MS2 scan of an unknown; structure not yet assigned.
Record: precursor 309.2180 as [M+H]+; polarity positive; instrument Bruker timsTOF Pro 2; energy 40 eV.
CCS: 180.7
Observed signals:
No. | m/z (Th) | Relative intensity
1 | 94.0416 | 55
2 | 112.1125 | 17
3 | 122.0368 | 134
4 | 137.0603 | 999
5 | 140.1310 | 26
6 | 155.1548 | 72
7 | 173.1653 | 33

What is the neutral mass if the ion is [M+H]+? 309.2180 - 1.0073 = 308.2107 Da.
At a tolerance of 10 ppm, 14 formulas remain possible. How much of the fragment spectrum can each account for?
C17H28N2O3 +2.4 ppm, 100%
C12H29ClN6O +5.1 ppm, 96%
C10H25FN8O2 +7.4 ppm, 25%
On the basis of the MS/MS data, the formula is C17H28N2O3 (+2.4 ppm; 5 rings and double bonds).
Top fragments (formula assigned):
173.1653 C9H21N2O+, loss of C8H8O2
155.1548 C9H19N2+, loss of C8H10O3
137.0603 C8H9O2+, loss of C9H20N2O
122.0368 C7H6O2+, loss of C10H23N2O
94.0416 C6H6O+, loss of C11H23N2O2
Structural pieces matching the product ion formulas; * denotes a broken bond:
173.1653 *N1CCN(CC(C)(C)O)CC1C
155.1548 *N1CCN(CC(*)(C)C)CC1C
137.0603 *Cc1ccc(O)c(OC)c1
122.0368 *c1ccc(O)c(OC)c1
With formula C17H28N2O3, the structure that explains the spectrum is COc1cc(CN2CCN(CC(C)(C)O)CC2C)ccc1O.
Isomeric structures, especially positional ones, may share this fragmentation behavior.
